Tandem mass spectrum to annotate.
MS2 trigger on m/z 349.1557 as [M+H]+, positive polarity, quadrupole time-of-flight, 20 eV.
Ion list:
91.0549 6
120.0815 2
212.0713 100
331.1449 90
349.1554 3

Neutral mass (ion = [M+H]+): 349.1557 - 1.0073 = 348.1484 Da.
Formula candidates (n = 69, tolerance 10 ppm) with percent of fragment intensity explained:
C15H26Cl2N4O +0.2 ppm, 100%
C18H21FN2O4 -0.3 ppm, 100%
C14H20N8OS +1.0 ppm, 100%
C21H20N2O3 +3.0 ppm, 100%
Result: C21H20N2O3 (+3.0 ppm, RDBE 13). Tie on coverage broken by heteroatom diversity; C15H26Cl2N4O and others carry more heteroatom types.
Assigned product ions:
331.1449 C21H19N2O2+, loss of water (H2O)
212.0713 C13H10NO2+, loss of C8H11NO
91.0549 C7H7+, loss of C14H14N2O3; benzyl/tropylium
Possible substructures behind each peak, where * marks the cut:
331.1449 *Cc1ccccc1CNC(=O)c1cccn(Cc2ccccc2)c1=O
212.0713 *C(=O)c1cccn(Cc2ccccc2)c1=O
91.0549 *Cc1ccccc1
All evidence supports C21H20N2O3 with the connectivity O=C(NCc1ccccc1CO)c1cccn(Cc2ccccc2)c1=O.
